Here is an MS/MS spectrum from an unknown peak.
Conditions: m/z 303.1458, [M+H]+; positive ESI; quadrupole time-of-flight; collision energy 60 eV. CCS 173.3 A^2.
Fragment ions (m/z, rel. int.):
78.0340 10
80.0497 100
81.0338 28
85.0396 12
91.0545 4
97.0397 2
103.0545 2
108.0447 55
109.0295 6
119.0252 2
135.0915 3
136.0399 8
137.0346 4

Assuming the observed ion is [M+H]+, M is 303.1458 - 1.0073 = 302.1385 Da.
Even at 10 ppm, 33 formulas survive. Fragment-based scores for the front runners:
C12H19FN4O4 -1.7 ppm, 100%
C15H18N4O3 +2.1 ppm, 100%
C13H23N2O4P -3.4 ppm, 100%
C9H19N8O2P +5.5 ppm, 100%
Tied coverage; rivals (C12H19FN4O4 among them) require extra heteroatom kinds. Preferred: C15H18N4O3, +2.1 ppm, RDBE 9.
Which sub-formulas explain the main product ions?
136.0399 C7H6NO2+, loss of C8H13N3O
109.0295 C6H5O2+, loss of C9H14N4O
108.0447 C6H6NO+, loss of C9H13N3O2
85.0396 C3H5N2O+, loss of C12H14N2O2
81.0338 C5H5O+, loss of C10H14N4O2
80.0497 C5H6N+, loss of C10H13N3O3
78.0340 C5H4N+, loss of C10H15N3O3
Correct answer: O=C(NC1CCCC1Oc1cn[nH]c1)c1ocnc1C1CC1 with formula C15H18N4O3
